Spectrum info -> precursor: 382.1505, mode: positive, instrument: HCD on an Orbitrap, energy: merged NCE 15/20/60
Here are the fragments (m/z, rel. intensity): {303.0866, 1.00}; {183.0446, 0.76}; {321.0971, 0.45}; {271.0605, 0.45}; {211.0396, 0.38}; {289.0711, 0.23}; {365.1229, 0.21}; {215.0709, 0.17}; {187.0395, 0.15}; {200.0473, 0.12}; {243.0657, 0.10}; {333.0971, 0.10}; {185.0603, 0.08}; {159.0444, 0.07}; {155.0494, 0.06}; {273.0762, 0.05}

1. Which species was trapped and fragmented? [M+NH4]+
2. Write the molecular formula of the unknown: C18H20O8
3. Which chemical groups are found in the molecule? ester; ketone; phenol; alcohol; methoxy; benzene ring
4. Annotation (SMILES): C(=O)(CC1CC2(C(=O)c3c(O)cccc3C2(O)C(=O)OC)C(C)O1)OC
